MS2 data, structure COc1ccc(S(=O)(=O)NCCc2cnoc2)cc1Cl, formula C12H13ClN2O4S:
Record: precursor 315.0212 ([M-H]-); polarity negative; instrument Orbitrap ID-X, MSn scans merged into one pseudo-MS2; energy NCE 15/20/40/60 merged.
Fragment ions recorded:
(219.9836,100) (140.9986,67) (204.9604,42) (287.0259,15) (125.9878,5) (189.9497,5) (315.0206,4) (77.9655,3) (141.9827,3) (105.0220,2) (78.9733,2) (178.0064,2).
